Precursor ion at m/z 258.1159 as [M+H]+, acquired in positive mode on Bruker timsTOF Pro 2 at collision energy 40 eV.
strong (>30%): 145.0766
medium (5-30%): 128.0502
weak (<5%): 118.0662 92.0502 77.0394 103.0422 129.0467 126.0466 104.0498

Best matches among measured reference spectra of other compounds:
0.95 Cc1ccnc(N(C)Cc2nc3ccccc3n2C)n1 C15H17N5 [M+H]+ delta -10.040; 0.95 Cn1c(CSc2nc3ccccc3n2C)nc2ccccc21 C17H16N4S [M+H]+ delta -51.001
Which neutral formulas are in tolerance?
C12H19NO3S (+0.2 ppm), C12H17ClFN3 (-3.4 ppm), C13H12FN5 (+3.7 ppm), C12H16FNO4 (+8.9 ppm), C9H21Cl2N3O (+9.6 ppm); 17 CHNOPSFCl formulas within 10 ppm
Molecular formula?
C13H12FN5
What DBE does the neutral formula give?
10
Elucidated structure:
Cn1c(CNc2ncc(F)cn2)nc2ccccc21
